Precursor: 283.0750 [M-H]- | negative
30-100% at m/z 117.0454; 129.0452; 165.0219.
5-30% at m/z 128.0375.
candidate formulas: C15H12F4O (-0.5 ppm), C9H14F2N2O6 (+1.0 ppm), C10H18F2N2OS2 (-2.1 ppm), C15H13ClN4 (-2.1 ppm); 20 CHNOPSFCl formulas within 5 ppm
formula: C15H13ClN4
precursor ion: C15H12ClN4-
fragments: 129.0452 C8H5N2-, 128.0375 C8H4N2-
rdbe: 11
class: Diazanaphthalenes / Benzodiazines
smiles: Cc1ccc(Nc2nc(N)c3ccccc3n2)cc1Cl
name: RPW-24
instrument: Orbitrap ID-X
collision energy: NCE 60%
